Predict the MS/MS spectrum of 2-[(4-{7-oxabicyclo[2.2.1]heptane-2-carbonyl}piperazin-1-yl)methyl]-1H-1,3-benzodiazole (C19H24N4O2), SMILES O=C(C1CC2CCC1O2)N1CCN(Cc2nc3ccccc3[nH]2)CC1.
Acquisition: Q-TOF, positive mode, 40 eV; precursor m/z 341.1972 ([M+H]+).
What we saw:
79.055 12
87.092 10
97.065 10
99.092 100
131.061 69
217.145 19
223.145 74
CCS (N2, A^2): 182.9
